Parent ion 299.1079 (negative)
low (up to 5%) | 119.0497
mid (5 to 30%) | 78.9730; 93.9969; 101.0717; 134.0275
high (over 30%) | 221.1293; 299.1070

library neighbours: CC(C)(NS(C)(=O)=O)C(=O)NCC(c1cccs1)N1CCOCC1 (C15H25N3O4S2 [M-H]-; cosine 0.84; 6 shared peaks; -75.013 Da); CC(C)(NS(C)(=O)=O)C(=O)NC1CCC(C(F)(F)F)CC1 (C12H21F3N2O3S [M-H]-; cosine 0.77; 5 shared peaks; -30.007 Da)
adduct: [M-H]-
neutral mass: 300.1144
formula: C13H20N2O4S
fragments: 221.1293 C12H17N2O2-, 101.0717 C4H9N2O-, 93.9969 CH4NO2S-
smiles: CC(C)(NS(C)(=O)=O)C(=O)NC1CCCc2occc21
instrument: Bruker timsTOF Pro 2
collision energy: stepped 20/40/60 eV
ccs: 174.2
